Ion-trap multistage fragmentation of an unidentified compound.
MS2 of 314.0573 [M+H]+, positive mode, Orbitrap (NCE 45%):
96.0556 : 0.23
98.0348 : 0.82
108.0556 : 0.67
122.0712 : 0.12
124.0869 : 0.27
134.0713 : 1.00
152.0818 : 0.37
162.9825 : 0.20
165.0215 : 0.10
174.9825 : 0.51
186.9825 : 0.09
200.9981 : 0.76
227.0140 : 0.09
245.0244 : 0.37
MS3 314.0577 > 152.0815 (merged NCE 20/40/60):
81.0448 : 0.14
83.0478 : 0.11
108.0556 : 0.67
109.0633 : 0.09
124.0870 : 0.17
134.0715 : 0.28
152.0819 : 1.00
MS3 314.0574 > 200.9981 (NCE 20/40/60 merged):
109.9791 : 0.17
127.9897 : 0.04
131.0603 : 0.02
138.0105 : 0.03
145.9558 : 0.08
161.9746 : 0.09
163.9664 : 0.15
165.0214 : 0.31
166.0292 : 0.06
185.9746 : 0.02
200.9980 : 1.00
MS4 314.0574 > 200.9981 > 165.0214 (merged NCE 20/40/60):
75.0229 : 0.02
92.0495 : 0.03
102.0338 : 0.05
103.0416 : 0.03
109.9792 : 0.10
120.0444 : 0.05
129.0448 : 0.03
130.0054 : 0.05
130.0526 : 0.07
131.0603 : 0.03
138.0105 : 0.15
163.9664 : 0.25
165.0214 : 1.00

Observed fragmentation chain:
C12H14Cl2N5O+ -(C5H4Cl2N2)-> C7H10N3O+
C12H14Cl2N5O+ -(C4H7N3O)-> C8H7Cl2N2+ -(ClH)-> C8H6ClN2+
Provide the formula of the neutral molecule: C12H13Cl2N5O
SMILES: Clc1cnc(NCC2CCC(c3ncn[nH]3)O2)c(Cl)c1
